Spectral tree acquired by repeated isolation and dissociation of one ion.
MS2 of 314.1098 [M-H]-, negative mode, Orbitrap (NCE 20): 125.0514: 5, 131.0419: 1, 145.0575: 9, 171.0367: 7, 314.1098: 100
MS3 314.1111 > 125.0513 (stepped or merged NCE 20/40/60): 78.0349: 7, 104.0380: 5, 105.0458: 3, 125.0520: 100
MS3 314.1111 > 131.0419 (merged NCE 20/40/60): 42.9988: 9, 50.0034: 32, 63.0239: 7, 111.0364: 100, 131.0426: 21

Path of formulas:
C17H14F2N3O- -(C11H8FNO)-> C6H6FN2-
C17H14F2N3O- -(C12H9NO)-> C5H5F2N2-
Q: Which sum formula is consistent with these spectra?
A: C17H15F2N3O
Q: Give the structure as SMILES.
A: Cc1cc(C(F)F)nn1CC(=O)Nc1cccc2ccccc12
